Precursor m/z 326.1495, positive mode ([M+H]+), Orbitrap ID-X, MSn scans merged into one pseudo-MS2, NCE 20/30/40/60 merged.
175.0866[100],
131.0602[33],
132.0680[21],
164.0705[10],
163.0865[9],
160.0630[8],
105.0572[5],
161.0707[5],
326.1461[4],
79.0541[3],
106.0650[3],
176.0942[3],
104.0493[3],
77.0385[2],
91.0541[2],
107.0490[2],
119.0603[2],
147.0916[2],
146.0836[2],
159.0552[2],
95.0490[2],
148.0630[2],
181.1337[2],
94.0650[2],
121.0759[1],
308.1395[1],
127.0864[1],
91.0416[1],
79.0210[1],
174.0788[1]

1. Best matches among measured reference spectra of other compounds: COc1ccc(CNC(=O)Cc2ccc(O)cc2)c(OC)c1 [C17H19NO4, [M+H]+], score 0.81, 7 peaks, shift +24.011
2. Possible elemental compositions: C10H23N5O5S (+0.7 ppm), C10H20F5N3O3 (-0.8 ppm), C14H23F3NO2P (+1.1 ppm), C18H19N3O3 (-1.3 ppm), C13H20ClN7O (+1.3 ppm); 20 CHNOPSFCl formulas within 5 ppm
3. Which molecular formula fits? C18H19N3O3
4. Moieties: carboxylic acid, aniline nitrogen, benzene ring, imidazole
5. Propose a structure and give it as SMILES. Cc1ccc(C(=O)O)cc1NCc1ccc2c(c1)n(C)c(=O)n2C
